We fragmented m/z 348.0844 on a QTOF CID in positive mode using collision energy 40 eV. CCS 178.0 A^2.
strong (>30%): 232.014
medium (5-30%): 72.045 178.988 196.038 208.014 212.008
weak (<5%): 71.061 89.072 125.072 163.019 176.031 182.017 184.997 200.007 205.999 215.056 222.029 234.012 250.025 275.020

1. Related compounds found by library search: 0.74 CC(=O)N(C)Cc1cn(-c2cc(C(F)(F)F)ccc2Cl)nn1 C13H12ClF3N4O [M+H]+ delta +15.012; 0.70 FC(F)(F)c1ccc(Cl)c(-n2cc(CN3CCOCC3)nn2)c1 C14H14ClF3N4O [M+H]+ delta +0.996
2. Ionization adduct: [M+H]+
3. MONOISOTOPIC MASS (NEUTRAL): 347.0761
4. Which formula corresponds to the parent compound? C13H13ClF3N5O
5. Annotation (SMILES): CN(C)C(=O)NCc1cn(-c2cc(C(F)(F)F)ccc2Cl)nn1
